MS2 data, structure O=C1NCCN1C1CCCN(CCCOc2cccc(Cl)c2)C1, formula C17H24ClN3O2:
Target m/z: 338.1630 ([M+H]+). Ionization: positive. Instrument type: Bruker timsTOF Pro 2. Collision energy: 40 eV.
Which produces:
high: [98.0968 [C6H12N+], 124.1127 [C8H14N+], 252.1153 [C14H19ClNO+]]
mid: [83.0731 [C5H9N+], 96.0808 [C6H10N+], 97.0889 [C6H11N+], 110.0972 [C7H12N+], 141.0107 [C7H6ClO+], 169.0420 [C9H10ClO+], 338.1638 [C17H25ClN3O2+]]
low: [111.0001 [C6H4Cl+], 182.1303 [C9H16N3O+]]
Ion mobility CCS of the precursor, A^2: 181.4
